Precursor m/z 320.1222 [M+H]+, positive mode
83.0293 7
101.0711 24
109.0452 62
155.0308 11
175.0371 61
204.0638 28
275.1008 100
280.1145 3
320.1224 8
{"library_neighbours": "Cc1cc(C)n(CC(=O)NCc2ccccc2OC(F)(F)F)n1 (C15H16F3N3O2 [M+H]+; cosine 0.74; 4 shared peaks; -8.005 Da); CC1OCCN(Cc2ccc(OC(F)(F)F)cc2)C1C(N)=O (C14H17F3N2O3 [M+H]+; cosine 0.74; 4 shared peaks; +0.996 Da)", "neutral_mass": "319.1144", "formula": "C13H16F3N3O3", "fragments": "275.1008 C12H14F3N2O2+, 204.0638 C9H9F3NO+, 175.0371 C8H6F3O+, 155.0308 C8H5F2O+, 101.0711 C4H9N2O+", "smiles": "CN(CC(N)=O)CC(=O)NCc1ccccc1OC(F)(F)F", "instrument": "Bruker timsTOF Pro 2", "collision_energy": "20/40/60 eV combined", "ccs": "169.5"}
